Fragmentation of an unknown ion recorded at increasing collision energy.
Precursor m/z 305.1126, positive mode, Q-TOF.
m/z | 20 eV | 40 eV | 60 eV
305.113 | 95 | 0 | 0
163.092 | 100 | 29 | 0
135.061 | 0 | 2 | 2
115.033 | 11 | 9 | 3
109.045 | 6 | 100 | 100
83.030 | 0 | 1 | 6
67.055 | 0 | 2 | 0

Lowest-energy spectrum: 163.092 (C11H12F+) on top. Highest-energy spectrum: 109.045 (C7H6F+) on top.
Q: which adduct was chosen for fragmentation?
[M+H]+
What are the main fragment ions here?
163.092 C11H12F+, 109.045 C7H6F+
Based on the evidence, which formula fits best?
C16H17FN2OS
Resolved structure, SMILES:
Cc1csc(NC(=O)C2(c3ccccc3F)CCCC2)n1
Compound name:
1-(2-fluorophenyl)-N-(4-methyl-1,3-thiazol-2-yl)cyclopentane-1-carboxamide
